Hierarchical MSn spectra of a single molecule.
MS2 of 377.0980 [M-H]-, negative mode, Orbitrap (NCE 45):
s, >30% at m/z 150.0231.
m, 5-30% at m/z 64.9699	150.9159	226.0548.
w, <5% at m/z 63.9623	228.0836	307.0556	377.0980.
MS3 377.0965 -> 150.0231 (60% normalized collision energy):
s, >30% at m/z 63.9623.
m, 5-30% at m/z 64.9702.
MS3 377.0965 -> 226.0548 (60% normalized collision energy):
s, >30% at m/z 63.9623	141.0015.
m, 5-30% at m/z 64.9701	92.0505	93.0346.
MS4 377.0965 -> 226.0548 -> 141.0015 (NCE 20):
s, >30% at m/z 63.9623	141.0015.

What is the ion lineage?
C18H18FN2O4S- -(C14H10FNO)-> C4H8NO3S-
C18H18FN2O4S- -(C8H6FNO)-> C10H12NO3S- -(C4H7NO)-> C6H5O2S-
Proposed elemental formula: C18H19FN2O4S
Annotated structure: Cc1cc(NC(=O)c2cccc(S(=O)(=O)NC3CCOC3)c2)ccc1F
